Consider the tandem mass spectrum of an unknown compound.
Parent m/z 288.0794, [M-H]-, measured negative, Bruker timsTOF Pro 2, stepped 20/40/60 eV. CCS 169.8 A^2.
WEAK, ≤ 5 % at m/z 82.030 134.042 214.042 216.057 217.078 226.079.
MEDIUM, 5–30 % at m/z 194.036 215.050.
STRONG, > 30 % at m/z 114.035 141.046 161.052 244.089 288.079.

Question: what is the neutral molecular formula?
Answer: C14H12FN3O3
Question: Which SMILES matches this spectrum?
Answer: O=C(NC1(C(=O)O)CC1)c1ccc(-n2cccn2)c(F)c1
